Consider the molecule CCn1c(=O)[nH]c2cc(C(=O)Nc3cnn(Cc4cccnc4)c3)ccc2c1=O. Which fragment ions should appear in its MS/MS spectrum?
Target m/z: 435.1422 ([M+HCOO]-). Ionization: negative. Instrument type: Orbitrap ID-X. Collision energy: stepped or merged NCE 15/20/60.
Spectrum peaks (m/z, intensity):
- high (>30%): 389.137 [C20H17N6O3-]
- mid (5-30%): 41.998 [CNO-] / 108.020 [C4H2N3O-] / 188.058 / 189.066 [C10H9N2O2-] / 199.062 / 226.049 / 275.093 / 296.078 [C14H10N5O3-]
- low (<5%): 75.023 [C6H3-] / 107.012 [C4HN3O-] / 118.029 / 161.035 / 163.051 [C8H7N2O2-] / 183.043 / 297.085 / 318.099 / 361.105 [C18H13N6O3-]
